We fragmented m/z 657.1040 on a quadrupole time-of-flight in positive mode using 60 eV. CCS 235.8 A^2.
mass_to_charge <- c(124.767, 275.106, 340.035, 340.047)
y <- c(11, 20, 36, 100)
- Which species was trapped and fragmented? [2M+Na]+
- Empirical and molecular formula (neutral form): C15H12ClN3O3
- What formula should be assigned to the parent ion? C30H24Cl2N6NaO6+
